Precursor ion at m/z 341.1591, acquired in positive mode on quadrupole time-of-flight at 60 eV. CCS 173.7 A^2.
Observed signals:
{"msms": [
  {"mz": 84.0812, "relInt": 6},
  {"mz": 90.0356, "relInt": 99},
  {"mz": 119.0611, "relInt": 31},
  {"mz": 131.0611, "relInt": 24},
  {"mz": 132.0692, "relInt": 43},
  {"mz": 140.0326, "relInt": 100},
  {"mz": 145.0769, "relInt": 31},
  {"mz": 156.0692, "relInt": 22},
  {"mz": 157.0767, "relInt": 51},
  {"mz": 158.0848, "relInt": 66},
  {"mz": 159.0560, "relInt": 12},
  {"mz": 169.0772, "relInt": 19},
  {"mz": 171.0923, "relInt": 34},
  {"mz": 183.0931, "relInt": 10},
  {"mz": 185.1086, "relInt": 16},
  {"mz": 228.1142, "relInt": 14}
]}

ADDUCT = [M+H]+
FORMULA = C16H19F3N4O
SMILES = CN(CC(F)(F)F)C(=O)N1CCCCC1c1nc2ccccc2[nH]1
